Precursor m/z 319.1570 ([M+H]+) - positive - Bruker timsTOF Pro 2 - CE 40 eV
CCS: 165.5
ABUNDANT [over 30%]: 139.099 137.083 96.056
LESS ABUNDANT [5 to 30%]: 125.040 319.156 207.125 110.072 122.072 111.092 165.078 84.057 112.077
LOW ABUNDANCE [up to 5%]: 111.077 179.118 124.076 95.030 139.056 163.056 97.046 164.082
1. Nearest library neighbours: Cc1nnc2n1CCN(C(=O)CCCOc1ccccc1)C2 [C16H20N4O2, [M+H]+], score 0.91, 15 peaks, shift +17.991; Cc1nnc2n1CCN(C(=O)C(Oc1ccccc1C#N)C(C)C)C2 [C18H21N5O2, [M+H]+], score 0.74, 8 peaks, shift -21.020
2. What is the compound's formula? C16H19FN4O2
3. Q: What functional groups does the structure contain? amide, benzene ring, aryl fluoride
4. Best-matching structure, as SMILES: Cc1nnc2n1CCN(C(=O)CCCOc1ccc(F)cc1)C2
